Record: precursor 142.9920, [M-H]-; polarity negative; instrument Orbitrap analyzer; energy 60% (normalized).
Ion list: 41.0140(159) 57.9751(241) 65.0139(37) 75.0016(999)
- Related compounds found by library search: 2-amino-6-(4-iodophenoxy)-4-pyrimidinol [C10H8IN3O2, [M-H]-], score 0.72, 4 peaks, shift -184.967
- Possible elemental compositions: C4H4N2O2S (-0.5 ppm), C3H6ClFO3 (+2.3 ppm)
- Formula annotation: C4H4N2O2S
- Interpreted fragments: 75.0016 CH3N2S-; 57.9751 CNS-; 41.0140 CHN2-
- Seeing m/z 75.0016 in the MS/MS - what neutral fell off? C3O2
- Compound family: Organoheterocyclic compounds > Diazines
- Suggested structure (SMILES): O=C1CC(=O)NC(S)=N1
- Common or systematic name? 2-THIOBARBITURIC ACID
